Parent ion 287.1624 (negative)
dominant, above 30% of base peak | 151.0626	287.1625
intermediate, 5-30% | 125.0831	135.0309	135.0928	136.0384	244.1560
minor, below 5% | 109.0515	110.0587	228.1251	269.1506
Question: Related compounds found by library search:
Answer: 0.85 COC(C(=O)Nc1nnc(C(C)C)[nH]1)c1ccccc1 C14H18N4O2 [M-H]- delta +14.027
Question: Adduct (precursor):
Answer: [M-H]-
Question: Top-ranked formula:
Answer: C14H20N6O
Question: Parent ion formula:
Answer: C14H19N6O-
Question: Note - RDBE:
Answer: 8
Question: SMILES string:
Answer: CC(C)c1nnc(NC(=O)c2n[nH]c3c2CCCCC3)[nH]1
Question: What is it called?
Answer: N-[5-(propan-2-yl)-4H-1,2,4-triazol-3-yl]-1H,4H,5H,6H,7H,8H-cyclohepta[c]pyrazole-3-carboxamide
Question: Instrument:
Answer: Bruker timsTOF Pro 2
Question: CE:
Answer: stepped 20/40/60 eV
Question: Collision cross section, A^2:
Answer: 187.7
